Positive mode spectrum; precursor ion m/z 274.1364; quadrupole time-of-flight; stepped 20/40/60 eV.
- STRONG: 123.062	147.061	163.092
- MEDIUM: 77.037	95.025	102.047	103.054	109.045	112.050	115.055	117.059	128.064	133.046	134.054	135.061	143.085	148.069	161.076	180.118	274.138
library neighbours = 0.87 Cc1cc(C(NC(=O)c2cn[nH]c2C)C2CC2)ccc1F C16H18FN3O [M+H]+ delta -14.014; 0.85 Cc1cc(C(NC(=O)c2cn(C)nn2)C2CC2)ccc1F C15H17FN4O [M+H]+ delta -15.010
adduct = [M+H]+
candidate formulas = C17H20ClN (+2.5 ppm), C15H19N3S (-3.1 ppm), C15H16FN3O (+5.1 ppm); 15 CHNOPSFCl formulas within 10 ppm
formula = C15H16FN3O
fragments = 180.118 C11H15FN+, 163.092 C11H12F+, 161.076 C11H10F+, 148.069 C10H9F+, 147.061 C10H8F+, 123.062 C8H8F+, 109.045 C7H6F+, 95.025 C4H3N2O+
diagnostic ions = 109.045 = fluorobenzyl
smiles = Cc1cc(C(NC(=O)c2cn[nH]c2)C2CC2)ccc1F
